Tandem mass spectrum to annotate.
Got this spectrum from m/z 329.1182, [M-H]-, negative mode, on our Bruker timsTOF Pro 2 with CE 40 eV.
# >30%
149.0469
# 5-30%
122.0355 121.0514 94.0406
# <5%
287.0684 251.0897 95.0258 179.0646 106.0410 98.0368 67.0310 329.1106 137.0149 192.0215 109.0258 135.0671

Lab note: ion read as [M-H]-, so M = 329.1182 + 1.0073 = 330.1255 Da.
Of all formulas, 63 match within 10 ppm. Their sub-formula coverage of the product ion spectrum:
C17H19ClN4O +2.2 ppm, 97%
C16H19N4O2P +2.8 ppm, 99%
C16H23ClO5 +6.3 ppm, 98%
Fragment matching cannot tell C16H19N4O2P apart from C17H19ClN4O; the correct formula is C17H19ClN4O (+2.2 ppm, RDBE 10).
Assigned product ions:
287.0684 C14H12ClN4O-, loss of C3H6
179.0646 C11H12Cl-, loss of C6H6N4O
149.0469 C6H5N4O-, loss of C11H13Cl
121.0514 C5H5N4-, loss of C12H13ClO
94.0406 C4H4N3-, loss of C13H14ClNO
The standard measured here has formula C17H19ClN4O and structure CC1CC(C(=O)NCc2nccc(N)n2)(c2cccc(Cl)c2)C1.
